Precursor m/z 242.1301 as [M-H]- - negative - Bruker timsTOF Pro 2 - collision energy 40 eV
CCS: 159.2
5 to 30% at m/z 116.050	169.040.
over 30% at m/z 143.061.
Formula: C14H17N3O
Smiles: CCN(CC)C(=O)Nc1cnc2ccccc2c1
Name: 3,3-diethyl-1-(quinolin-3-yl)urea
